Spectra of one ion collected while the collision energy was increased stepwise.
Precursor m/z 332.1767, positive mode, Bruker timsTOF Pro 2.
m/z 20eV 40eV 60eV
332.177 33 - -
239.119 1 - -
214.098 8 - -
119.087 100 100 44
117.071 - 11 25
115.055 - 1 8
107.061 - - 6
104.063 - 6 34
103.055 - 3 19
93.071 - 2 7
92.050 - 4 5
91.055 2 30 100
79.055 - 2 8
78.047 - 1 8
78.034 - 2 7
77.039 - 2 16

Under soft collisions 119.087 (C9H11+) leads; under hard collisions 91.055 (C7H7+) leads.
Adduct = [M+H]+
Formula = C21H21N3O
Smiles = CCc1ccc(CN(Cc2cccnc2)C(=O)c2ccccn2)cc1
